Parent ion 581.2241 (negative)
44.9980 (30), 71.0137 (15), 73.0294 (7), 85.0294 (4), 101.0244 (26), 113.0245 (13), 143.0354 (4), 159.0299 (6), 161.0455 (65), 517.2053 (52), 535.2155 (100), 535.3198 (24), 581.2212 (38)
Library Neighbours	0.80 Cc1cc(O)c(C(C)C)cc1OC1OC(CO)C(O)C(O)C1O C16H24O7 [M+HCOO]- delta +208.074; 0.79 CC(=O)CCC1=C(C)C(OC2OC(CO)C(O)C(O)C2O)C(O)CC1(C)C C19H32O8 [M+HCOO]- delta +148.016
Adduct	[M+HCOO]-
Formula	C27H36O11
Fragments	517.2053 C27H33O10-, 161.0455 C6H9O5-, 101.0244 C4H5O3-, 71.0137 C3H3O2-, 44.9980 CHO2-
Diagnostic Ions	113.0245 = hexuronic-acid or hexose ring fragment
Rdbe	10
Class	Phenylpropanoids and polyketides > 2-arylbenzofuran flavonoids
Groups	alcohol; methoxy; glycoside; benzene ring
Smiles	COc1ccc(C2Oc3c(OC)cc(CCCO)cc3C2COC2OC(CO)C(O)C(O)C2O)cc1OC
Instrument	Orbitrap ID-X
Collision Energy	15% (normalized)
